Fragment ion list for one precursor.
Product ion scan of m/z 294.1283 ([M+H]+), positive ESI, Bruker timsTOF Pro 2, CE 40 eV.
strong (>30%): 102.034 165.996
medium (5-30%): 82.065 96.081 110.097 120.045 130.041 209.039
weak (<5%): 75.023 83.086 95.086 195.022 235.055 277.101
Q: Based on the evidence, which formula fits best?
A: C14H19N3O2S
Q: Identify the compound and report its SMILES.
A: CC(N)C1CCCN(S(=O)(=O)c2cccc(C#N)c2)C1
